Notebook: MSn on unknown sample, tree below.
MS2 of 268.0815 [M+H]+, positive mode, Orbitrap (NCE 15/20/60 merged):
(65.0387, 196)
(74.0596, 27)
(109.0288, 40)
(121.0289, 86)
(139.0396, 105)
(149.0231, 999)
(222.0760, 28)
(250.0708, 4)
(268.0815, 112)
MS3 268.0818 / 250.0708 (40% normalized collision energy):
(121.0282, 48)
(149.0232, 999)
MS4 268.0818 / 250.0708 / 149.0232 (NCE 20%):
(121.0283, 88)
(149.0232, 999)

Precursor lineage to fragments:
C12H14NO6+, minus H2O gives C12H12NO5+, minus C4H7NO2 gives C8H5O3+
{"formula": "C12H13NO6", "smiles": "CC(O)(CNC(=O)c1ccc2c(c1)OCO2)C(=O)O"}
